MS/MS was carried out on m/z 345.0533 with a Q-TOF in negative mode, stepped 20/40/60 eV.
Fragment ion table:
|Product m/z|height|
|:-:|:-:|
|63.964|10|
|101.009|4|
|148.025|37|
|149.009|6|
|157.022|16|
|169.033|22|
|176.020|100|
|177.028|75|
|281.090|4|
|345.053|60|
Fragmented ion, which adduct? [M-H]-
Enter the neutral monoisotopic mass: 346.0599
Anyone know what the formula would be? C14H13F3N2O3S
Peak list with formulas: 177.028 C6H4F3N2O-; 169.033 C8H9O2S-; 157.022 C6H3F2N2O-; 63.964 O2S-
Proposed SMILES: Cc1cccc(CS(=O)(=O)Nc2cc(C(F)(F)F)c[nH]c2=O)c1
